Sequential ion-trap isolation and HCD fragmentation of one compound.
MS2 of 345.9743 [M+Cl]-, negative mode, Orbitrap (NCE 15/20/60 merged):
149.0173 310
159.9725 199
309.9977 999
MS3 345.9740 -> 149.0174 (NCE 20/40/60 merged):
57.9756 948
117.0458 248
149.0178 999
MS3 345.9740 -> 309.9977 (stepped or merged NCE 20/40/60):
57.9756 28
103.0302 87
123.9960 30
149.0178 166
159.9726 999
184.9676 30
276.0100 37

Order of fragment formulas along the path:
C13H11Cl3N3S- -(C6H6Cl3N)-> C7H5N2S-
C13H11Cl3N3S- -(ClH)-> C13H10Cl2N3S-
1. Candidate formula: C13H11Cl2N3S
2. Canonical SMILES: SC(=NCc1cccnc1)Nc1ccc(Cl)c(Cl)c1
